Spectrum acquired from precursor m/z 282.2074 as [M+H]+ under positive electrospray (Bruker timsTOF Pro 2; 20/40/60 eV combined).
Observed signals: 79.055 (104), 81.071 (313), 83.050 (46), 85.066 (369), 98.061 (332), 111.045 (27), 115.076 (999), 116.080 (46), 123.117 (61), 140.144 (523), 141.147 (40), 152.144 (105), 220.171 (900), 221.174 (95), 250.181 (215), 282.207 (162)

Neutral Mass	281.1991
Precursor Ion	C16H28NO3+
Formula	C16H27NO3
Rdbe	4
Groups	amide; methoxy
Smiles	C1(C2CCCCC2)CC1NC(=O)C1(OC)CCOCC1
